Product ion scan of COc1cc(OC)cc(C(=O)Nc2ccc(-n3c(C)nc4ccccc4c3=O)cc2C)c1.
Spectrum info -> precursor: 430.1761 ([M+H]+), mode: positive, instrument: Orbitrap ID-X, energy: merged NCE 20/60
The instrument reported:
Mz = [122.0359, 137.0595, 143.0602, 151.0387, 155.0700, 165.0546, 311.1399, 430.1757]
ab = [12, 10, 7, 16, 28, 31, 7, 100]
ion = ["", "C8H9O2+", "C9H7N2+", "C8H7O3+", "", "C9H9O3+", "", "C25H24N3O4+"]
